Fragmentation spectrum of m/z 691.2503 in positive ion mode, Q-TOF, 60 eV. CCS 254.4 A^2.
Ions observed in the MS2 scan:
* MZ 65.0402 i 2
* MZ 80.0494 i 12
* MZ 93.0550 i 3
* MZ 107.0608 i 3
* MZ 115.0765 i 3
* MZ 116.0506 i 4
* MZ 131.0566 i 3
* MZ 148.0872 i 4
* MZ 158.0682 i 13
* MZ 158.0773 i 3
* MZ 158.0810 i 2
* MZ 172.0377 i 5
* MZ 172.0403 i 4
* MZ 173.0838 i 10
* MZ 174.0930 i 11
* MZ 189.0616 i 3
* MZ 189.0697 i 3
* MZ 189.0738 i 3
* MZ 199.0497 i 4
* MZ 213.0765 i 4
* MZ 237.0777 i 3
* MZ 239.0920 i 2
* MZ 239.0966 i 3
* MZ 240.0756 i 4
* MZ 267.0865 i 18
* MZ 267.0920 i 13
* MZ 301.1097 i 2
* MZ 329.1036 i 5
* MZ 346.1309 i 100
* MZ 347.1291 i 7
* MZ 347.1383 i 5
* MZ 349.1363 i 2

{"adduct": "[2M+H]+", "formula": "C19H15N5O2", "precursor_ion": "C38H31N10O4+", "fragments": "346.1309 C19H16N5O2+; 267.0865 C14H11N4O2+; 80.0494 C5H6N+", "groups": "amide; benzene ring; pyridine; pyrazole", "smiles": "O=C(Nc1cnn(Cc2ccncc2)c1)c1cc(O)nc2ccccc12"}
